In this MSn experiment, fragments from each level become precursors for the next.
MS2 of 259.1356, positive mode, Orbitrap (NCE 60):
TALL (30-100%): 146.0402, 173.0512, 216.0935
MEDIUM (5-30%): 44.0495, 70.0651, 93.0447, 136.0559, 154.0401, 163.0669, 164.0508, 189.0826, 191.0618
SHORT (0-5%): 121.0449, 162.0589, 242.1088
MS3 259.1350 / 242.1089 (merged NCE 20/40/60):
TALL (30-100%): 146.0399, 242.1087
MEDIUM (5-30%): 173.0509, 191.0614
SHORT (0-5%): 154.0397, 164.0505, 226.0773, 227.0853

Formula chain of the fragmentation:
C14H16FN4+, minus H3N gives C14H13FN3+
Q: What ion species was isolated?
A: [M+H]+
Q: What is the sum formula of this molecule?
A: C14H15FN4
Q: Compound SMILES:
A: Fc1ccc(-c2cncc(N3CCNCC3)n2)cc1
